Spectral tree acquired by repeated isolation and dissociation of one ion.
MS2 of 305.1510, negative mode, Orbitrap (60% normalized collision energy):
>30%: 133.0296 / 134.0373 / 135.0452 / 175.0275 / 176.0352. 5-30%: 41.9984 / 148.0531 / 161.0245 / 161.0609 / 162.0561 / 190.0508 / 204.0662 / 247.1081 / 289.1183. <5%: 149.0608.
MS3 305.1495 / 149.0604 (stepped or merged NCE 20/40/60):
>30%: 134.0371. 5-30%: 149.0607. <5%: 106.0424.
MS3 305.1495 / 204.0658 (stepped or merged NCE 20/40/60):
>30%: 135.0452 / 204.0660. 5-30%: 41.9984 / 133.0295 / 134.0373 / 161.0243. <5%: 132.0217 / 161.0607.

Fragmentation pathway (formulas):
C16H21N2O4-, minus C7H12N2O2 gives C9H9O2-
C16H21N2O4-, minus C5H11NO gives C11H10NO3-
- What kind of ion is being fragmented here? [M-H]-
- Neutral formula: C16H22N2O4
- Which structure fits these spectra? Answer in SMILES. c1(O)ccc(C=CC(=O)NCCCCNC(C)=O)cc1OC
